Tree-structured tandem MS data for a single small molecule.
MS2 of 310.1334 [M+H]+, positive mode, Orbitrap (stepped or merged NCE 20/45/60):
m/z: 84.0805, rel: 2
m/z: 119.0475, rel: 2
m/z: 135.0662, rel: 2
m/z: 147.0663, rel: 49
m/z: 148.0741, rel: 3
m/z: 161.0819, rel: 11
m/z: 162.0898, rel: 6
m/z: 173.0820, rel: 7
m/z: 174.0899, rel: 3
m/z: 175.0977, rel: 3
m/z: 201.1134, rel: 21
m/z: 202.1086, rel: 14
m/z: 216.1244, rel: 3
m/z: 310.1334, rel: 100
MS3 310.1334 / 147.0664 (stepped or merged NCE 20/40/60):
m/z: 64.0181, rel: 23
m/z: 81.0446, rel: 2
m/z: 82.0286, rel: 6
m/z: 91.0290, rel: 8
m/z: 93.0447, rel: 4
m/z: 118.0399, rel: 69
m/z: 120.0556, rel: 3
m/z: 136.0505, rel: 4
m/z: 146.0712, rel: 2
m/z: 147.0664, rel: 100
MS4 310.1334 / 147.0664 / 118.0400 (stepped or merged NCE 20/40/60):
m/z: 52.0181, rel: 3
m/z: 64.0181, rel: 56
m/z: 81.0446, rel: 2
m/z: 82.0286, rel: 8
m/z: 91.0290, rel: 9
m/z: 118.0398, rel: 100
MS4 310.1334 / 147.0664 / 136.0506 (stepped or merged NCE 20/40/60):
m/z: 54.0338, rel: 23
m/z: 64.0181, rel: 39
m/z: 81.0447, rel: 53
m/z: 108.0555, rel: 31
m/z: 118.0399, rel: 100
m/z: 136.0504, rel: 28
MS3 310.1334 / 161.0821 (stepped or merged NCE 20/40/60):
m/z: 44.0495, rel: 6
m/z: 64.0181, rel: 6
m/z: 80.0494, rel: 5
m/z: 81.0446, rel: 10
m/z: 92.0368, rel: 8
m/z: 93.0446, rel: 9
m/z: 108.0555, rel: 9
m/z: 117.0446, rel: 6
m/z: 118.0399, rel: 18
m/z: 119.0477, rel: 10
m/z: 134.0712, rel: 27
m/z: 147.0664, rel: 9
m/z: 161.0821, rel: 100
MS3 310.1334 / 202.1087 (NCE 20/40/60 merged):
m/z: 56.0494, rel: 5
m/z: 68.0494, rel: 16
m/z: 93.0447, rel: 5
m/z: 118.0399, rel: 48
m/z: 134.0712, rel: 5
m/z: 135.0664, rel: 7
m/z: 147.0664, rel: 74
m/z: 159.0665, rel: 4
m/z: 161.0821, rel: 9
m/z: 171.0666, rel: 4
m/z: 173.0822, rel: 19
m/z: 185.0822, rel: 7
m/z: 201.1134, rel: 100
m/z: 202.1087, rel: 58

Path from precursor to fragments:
C13H20N5O2S+, minus C6H13NO2S gives C7H7N4+, minus CH3N gives C6H4N3+
C13H20N5O2S+, minus C5H11NO2S gives C8H9N4+
C13H20N5O2S+, minus C3H8O2S gives C10H12N5+
1. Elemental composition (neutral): C13H19N5O2S
2. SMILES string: CN(C1CCN(c2ncnc3[nH]ccc23)CC1)S(C)(=O)=O
